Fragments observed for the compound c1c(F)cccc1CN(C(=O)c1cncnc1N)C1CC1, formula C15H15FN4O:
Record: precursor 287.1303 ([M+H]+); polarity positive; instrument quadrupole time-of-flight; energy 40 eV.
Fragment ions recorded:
95.024 16
95.048 18
109.045 100 C7H6F+
122.036 36 C5H4N3O+
150.067 8
163.062 21 C7H7N4O+
201.071 8
230.073 6 C12H9FN3O+
Ion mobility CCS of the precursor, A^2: 167.4
